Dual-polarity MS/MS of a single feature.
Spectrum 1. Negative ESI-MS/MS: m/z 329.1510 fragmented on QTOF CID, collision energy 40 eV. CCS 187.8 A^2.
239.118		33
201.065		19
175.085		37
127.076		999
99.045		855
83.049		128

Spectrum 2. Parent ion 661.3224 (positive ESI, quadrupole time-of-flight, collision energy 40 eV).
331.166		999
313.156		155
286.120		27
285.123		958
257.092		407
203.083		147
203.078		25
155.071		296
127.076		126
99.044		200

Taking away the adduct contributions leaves 330.1583 from 329.1510 as [M-H]-, 330.1576 from 661.3224 as [2M+H]+.
1. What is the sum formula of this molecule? C18H22N2O4
2. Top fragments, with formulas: from the [M-H]- precursor, 239.118 C15H15N2O-; 127.076 C7H11O2-; 99.045 C5H7O2-; 83.049 C5H7O-
3. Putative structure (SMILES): CCOC(=O)C1(C(=O)Nc2cccc(N3CCCC3=O)c2)CCC1
